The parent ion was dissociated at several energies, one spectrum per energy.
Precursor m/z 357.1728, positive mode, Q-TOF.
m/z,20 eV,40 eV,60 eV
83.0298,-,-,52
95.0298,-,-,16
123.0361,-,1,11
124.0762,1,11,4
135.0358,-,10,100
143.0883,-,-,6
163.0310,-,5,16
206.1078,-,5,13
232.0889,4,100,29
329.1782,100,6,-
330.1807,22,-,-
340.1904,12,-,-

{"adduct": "[M+H-NH3]+", "fragments": "329.1782 C18H22FN4O+, 232.0889 C12H11FN3O+, 124.0762 C7H10NO+, 95.0298 C6H4F+", "formula": "C19H24FN5O2", "name": "N-(1-carbamoylcyclohexyl)-1-(2-fluorophenyl)-5-propyl-1H-1,2,4-triazole-3-carboxamide", "smiles": "C(N)(=O)C1(NC(=O)c2nc(CCC)n(-c3ccccc3F)n2)CCCCC1"}
